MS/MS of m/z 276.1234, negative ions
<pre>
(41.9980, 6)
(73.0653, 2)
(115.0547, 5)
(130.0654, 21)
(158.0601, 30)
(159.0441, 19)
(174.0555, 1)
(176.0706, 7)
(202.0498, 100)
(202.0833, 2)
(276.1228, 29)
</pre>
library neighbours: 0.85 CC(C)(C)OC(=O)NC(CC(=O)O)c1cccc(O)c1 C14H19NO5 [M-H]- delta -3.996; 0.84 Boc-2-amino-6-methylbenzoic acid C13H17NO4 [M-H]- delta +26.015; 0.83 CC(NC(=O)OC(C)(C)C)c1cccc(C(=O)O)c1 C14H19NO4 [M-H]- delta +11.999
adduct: [M-H]-
candidate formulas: C10H20ClN5O2 (+0.4 ppm), C10H19F4NO3 (+2.1 ppm), C15H19NO4 (-2.6 ppm); 8 CHNOPSFCl formulas within 5 ppm
formula: C15H19NO4
diagnostic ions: 41.9980 = cyanate
name: Boc-D-Tic-OH
smiles: CC(C)(C)OC(=O)N1Cc2ccccc2CC1C(=O)O
instrument: Orbitrap ID-X
collision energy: 20% (normalized)
